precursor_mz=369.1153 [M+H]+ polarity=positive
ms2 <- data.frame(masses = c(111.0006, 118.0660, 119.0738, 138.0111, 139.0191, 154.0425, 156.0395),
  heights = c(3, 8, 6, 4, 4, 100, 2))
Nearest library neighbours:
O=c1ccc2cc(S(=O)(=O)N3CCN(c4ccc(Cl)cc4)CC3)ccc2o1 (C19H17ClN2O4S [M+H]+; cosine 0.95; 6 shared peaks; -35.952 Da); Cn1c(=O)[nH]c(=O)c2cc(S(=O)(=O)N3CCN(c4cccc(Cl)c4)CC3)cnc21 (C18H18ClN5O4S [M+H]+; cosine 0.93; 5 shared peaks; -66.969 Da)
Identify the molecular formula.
C16H21ClN4O2S
Assign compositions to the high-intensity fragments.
154.0425 C8H9ClN+, 119.0738 C8H9N+, 118.0660 C8H8N+
Q: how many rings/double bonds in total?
8
Structure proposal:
Cc1nc(S(=O)(=O)N2CCN(c3cccc(Cl)c3)CC2C)cn1C
Instrument:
Bruker timsTOF Pro 2
Energy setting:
60 eV
Collision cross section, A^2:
180.1
